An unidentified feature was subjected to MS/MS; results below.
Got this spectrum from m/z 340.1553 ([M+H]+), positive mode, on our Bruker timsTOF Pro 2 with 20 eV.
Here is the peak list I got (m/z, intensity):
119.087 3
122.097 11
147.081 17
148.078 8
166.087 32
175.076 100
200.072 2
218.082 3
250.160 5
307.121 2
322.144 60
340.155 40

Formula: C20H21NO4
Smiles: Cc1cc2c(cc1C)C(C(=O)Nc1cc(C(=O)O)c(C)cc1C)CO2
